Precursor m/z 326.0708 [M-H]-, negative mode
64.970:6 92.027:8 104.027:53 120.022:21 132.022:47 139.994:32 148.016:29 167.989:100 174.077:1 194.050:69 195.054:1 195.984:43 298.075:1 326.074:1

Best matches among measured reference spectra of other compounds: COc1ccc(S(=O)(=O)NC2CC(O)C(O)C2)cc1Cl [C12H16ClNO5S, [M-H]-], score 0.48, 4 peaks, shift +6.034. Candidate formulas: C14H17NO6S (+1.3 ppm), C14H15ClFN3O3 (-1.6 ppm), C11H14F4N3O2P (+6.4 ppm), C10H8F3N9O (-7.1 ppm), C7H17F3N3O6P (-8.0 ppm); 72 CHNOPSFCl formulas within 10 ppm. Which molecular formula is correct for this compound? C14H17NO6S. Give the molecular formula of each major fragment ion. 194.050 C6H12NO4S-, 167.989 C7H4O3S-, 139.994 C6H4O2S-, 132.022 C8H4O2-, 120.022 C7H4O2-, 104.027 C7H4O-, 92.027 C6H4O-, 64.970 HO2S-. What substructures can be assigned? lactone; methoxy; sulfonamide; benzene ring; morpholine. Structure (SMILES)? O1Cc2ccc(S(=O)(=O)N3CCOC(COC)C3)cc2C1=O. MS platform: Bruker timsTOF Pro 2. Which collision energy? 40 eV. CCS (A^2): 172.2.
